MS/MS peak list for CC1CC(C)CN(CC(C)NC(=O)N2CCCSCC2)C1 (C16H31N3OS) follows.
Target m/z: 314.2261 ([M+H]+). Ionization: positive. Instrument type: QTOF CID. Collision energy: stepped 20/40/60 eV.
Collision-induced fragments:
> 30 %	314.227 201.106 197.166
5–30 %	154.160 143.064 113.072 101.043
≤ 5 %	173.075 144.048 116.017 115.033 88.022 73.012
CCS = 175.4
